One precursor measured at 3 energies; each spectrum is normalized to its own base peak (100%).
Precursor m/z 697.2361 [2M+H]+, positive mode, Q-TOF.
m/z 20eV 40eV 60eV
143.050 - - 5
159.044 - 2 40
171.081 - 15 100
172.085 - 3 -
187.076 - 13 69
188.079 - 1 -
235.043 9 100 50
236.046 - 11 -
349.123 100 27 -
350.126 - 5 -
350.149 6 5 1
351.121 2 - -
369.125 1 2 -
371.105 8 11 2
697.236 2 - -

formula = C17H20N2O4S
smiles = CCOc1ccc(S(=O)(=O)NC2CC(=O)N(C)C2)c2ccccc12
